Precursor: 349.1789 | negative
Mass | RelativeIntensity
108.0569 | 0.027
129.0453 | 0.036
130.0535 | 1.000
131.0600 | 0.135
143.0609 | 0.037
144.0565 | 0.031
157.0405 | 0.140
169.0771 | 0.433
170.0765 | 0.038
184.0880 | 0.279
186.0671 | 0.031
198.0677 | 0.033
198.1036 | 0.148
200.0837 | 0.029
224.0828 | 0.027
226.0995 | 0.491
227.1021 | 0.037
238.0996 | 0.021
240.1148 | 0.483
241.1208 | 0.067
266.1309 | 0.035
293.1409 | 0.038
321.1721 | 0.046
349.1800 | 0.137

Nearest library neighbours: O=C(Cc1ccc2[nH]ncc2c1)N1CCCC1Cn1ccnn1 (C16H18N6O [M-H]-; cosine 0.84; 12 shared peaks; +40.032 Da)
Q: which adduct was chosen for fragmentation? [M-H]-
neutral_monoisotopic_mass: 350.1855
Composition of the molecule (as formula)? C19H22N6O
Annotation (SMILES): O=C(Cc1ccc2[nH]ncc2c1)N1CCCC1Cn1cc(C2CC2)nn1
Which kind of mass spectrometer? Bruker timsTOF Pro 2
Collision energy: 40 eV
CCS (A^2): 181.7
